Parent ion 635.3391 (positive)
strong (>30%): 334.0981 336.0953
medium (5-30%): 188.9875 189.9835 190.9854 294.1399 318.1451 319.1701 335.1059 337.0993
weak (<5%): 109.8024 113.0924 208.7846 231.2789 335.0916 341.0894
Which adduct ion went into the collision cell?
[2M+H]+
What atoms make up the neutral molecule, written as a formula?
C16H20FN5O
Double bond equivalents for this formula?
9
Structure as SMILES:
CCn1ncc(CNC2CCN(Cc3ccc(F)cc3)C2=O)n1
Which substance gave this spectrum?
3-{[(2-ethyl-2H-1,2,3-triazol-4-yl)methyl]amino}-1-[(4-fluorophenyl)methyl]pyrrolidin-2-one
Instrument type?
Bruker timsTOF Pro 2
Collision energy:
stepped 20/40/60 eV
CCS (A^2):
235.1
